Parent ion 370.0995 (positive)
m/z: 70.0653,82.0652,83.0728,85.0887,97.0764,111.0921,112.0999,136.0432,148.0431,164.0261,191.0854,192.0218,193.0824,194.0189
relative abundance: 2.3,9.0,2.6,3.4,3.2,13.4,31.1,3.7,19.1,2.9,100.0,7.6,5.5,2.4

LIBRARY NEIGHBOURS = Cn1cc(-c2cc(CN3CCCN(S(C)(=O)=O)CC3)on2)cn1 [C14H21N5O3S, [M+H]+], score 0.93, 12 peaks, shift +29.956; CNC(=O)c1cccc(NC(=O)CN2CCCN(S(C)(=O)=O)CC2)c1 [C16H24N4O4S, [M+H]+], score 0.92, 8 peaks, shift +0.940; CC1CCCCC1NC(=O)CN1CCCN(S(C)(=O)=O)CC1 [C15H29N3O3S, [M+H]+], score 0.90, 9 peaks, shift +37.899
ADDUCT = [M+H]+
FORMULA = C16H20ClN3O3S
FRAGMENTS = 192.0218 C10H7ClNO+; 148.0431 C5H10NO2S+; 112.0999 C6H12N2+; 111.0921 C6H11N2+; 82.0652 C5H8N+
GROUPS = tertiary amine; sulfonamide; benzene ring; aryl chloride
SMILES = CS(=O)(=O)N1CCCN(Cc2cc(-c3ccc(Cl)cc3)no2)CC1
INSTRUMENT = Bruker timsTOF Pro 2
COLLISION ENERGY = 40 eV
CCS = 189.6
